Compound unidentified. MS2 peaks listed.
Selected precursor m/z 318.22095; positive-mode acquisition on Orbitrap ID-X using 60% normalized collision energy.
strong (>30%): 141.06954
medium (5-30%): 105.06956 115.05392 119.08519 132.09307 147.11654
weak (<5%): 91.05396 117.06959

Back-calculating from [M+H]+, 318.22095 - 1.0073 yields a neutral mass of 317.2137 Da.
Q: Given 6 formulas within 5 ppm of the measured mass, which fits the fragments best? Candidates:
C15H31N3O2S -0.1 ppm, 0%
C13H25F2N7 -0.9 ppm, 23%
C15H28F5N -1.6 ppm, 0%
C23H27N -2.1 ppm, 100%
C10H26F3N7O -4.5 ppm, 6%
Fragments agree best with C23H27N, which has 11 rings plus double bonds and a -2.1 ppm error.
Interpreting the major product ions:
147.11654 C11H15+, loss of C12H13N
141.06954 C11H9+, loss of C12H19N
132.09307 C10H12+, loss of C13H16N
119.08519 C9H11+, loss of C14H17N
117.06959 C9H9+, loss of C14H19N
115.05392 C9H7+, loss of C14H21N
105.06956 C8H9+, loss of C15H19N
Interpreted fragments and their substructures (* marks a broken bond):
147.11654 *Cc1ccc(C(C)(C)C)cc1
141.06954 *Cc1cccc2ccccc12
132.09307 *c1ccc(C(C)(C)C)cc1
Annotated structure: butenafine (C23H27N), CN(Cc1ccc(C(C)(C)C)cc1)Cc1cccc2ccccc12
